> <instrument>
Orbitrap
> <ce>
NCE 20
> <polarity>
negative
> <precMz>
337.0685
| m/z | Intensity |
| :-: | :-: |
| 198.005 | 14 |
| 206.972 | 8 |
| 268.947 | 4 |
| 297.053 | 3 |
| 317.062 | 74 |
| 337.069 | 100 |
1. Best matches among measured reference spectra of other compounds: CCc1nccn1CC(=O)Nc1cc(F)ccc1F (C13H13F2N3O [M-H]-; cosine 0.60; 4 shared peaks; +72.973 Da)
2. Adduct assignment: [M-H]-
3. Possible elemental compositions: C12H14ClF3N4O2 (+0.1 ppm), C8H20Cl2N4O6 (-0.6 ppm), C9H15ClN6O6 (+4.8 ppm); 54 CHNOPSFCl formulas within 5 ppm
4. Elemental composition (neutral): C12H14ClF3N4O2
5. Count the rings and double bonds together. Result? 6
6. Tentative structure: O=C(CC1CCCC(=O)N1)Nc1nn(CC(F)(F)F)cc1Cl
